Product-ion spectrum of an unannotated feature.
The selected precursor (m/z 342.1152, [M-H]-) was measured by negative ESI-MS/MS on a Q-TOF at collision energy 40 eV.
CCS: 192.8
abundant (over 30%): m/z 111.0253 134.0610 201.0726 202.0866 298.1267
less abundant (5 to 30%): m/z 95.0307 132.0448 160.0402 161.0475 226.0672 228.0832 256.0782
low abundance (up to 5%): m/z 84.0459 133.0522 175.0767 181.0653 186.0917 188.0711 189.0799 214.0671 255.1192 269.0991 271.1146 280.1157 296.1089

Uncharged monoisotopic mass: 343.1220. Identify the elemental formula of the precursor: C19H17FNO4-. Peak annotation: 201.0726 C13H10FO-; 134.0610 C8H8NO-; 111.0253 C6H4FO-. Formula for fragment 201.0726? C13H10FO-. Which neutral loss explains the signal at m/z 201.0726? C6H7NO3. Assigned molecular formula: C19H18FNO4. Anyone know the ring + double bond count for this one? 11. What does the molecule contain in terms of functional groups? carboxylic acid, amide, benzene ring, aryl fluoride. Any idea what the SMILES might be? Cc1cc(CNC(=O)C2(C(=O)O)CC2)ccc1Oc1ccc(F)cc1.
